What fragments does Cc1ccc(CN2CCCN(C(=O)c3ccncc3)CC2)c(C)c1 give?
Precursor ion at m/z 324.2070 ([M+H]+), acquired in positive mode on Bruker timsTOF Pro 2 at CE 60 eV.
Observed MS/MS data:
77.0390 13 C6H5+
79.0543 5 C6H7+
91.0549 54 C7H7+
93.0706 5 C7H9+
103.0548 12 C8H7+
104.0625 15 C8H8+
115.0551 6 C9H7+
117.0708 16 C9H9+
119.0863 100 C9H11+
